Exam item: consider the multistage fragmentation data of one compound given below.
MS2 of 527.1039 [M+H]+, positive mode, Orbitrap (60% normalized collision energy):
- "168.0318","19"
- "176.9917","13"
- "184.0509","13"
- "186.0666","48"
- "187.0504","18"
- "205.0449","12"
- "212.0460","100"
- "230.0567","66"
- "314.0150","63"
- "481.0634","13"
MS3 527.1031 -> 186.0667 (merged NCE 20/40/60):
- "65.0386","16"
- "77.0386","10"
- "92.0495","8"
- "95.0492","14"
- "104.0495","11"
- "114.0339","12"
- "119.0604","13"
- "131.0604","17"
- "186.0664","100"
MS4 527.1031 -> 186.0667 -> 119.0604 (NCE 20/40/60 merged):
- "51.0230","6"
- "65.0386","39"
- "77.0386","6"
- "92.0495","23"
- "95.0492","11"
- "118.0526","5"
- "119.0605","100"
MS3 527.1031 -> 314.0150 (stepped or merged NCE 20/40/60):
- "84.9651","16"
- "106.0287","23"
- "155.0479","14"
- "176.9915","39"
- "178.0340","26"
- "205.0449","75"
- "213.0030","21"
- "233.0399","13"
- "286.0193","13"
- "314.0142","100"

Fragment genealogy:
C24H18ClF2N6O4+ -(C14H10ClF2N3O3)-> C10H8N3O+
Q: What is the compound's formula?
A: C24H17ClF2N6O4
Q: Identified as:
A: Mycro3
Q: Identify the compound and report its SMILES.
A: CCOC(=O)c1cnn(-c2ccccc2)c1NC(=O)c1cc2nc(-c3ccco3)cc(C(F)(F)Cl)n2n1
